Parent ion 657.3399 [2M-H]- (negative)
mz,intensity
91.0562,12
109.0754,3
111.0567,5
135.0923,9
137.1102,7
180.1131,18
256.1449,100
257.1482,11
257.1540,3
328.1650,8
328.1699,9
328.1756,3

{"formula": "C18H23N3O3", "rdbe": "9", "smiles": "C(C)(C)c1nn(CC)cc1C(=O)NCCc1ccc(C(=O)O)cc1", "name": "4-(2-{[1-ethyl-3-(propan-2-yl)-1H-pyrazol-4-yl]formamido}ethyl)benzoic acid", "instrument": "Bruker timsTOF Pro 2", "collision_energy": "60 eV", "ccs": "264.2"}
